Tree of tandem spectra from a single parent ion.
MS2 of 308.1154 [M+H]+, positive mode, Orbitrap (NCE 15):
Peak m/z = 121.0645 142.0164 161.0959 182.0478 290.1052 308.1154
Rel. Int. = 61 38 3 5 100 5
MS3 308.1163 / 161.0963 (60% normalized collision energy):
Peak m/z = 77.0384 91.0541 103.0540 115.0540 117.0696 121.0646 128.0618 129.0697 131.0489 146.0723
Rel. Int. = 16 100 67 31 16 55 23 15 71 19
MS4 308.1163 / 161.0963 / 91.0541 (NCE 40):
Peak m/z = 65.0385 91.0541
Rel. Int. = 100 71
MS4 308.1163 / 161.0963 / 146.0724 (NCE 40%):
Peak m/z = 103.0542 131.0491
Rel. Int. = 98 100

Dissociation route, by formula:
C15H19ClN3O2+, minus C4H6ClN3O gives C11H13O+, minus C4H6O gives C7H7+
C15H19ClN3O2+, minus C4H6ClN3O gives C11H13O+, minus CH3 gives C10H10O+
FORMULA: C15H18ClN3O2
NAME: 1-[(5-Chloropyrimidin-2-yl)amino]-3-(4-methoxyphenyl)-2-methylpropan-2-ol
SMILES: c1cc(CC(C)(O)CNc2ncc(Cl)cn2)ccc1OC
